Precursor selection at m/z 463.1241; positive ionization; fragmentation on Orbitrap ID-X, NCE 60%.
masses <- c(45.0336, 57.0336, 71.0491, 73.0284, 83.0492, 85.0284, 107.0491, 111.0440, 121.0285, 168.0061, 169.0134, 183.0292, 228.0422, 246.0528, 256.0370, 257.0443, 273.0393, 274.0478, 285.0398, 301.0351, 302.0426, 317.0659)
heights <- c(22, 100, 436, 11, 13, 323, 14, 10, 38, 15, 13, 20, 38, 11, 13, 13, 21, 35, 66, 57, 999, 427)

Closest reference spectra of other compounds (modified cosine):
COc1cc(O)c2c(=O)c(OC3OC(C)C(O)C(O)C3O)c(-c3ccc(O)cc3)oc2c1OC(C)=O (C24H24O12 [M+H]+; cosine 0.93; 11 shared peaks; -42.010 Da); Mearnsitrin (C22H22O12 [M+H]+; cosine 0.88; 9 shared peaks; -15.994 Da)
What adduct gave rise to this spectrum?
[M+H]+
Determine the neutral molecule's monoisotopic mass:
462.1162
Candidate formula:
C22H22O11
Which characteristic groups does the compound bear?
phenol; alcohol; methoxy; glycoside; benzene ring
Putative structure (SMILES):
COc1cc(O)c2c(=O)c(OC3OC(C)C(O)C(O)C3O)c(-c3ccc(O)cc3)oc2c1O
